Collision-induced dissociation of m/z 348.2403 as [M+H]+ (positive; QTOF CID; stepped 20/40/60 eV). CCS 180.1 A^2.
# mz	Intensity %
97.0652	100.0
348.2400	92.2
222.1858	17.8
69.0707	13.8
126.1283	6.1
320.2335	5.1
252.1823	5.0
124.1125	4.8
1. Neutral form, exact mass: 347.2321
2. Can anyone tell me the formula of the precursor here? C18H30N5O2+
3. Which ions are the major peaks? 252.1823 C12H22N5O+, 222.1858 C14H24NO+, 126.1283 C8H16N+, 124.1125 C8H14N+, 97.0652 C6H9O+, 69.0707 C5H9+
4. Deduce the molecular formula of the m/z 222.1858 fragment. C14H24NO+
5. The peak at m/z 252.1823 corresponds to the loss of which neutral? C6H8O
6. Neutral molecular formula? C18H29N5O2
7. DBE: 7
8. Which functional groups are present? amide
9. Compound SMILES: C(=O)(N1CCC(NC(=O)Cn2ccnn2)CC(C)(C)C1)C1(CC)CC1
